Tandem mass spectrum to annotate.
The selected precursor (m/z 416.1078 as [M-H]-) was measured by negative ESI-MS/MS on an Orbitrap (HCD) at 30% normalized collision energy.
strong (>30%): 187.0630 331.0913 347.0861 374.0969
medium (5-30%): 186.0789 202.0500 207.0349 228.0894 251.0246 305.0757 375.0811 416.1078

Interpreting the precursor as [M-H]- gives M = 416.1078 + 1.0073, i.e. 417.1151 Da.
Mass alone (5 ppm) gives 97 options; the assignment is C20H20FN3O4S, error -1.9 ppm, RDBE 12.
Here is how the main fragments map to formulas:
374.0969 C18H17FN3O3S-, loss of ketene (C2H2O)
228.0894 C13H12N2O2-, loss of C7H7FNO2S
Identified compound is N-(4-{3-[(4-FLUORO-2-METHYLPHENYL)SULFAMOYL]-4-METHYLPHENYL}-3-METHYL-1,2-OXAZOL-5-YL)ACETAMIDE; C20H20FN3O4S; CC(=O)Nc1onc(C)c1-c1ccc(C)c(S(=O)(=O)Nc2ccc(F)cc2C)c1
